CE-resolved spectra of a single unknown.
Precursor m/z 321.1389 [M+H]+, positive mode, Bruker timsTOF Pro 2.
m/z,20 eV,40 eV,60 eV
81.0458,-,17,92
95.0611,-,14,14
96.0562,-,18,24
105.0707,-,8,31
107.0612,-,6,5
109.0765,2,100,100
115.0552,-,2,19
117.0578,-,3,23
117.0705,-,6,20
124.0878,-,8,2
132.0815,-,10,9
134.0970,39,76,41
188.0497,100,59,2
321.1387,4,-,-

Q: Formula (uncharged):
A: C15H20N4O2S
Q: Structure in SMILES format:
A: C1CN(S(=O)(=O)NCCCn2cccn2)Cc2ccccc21
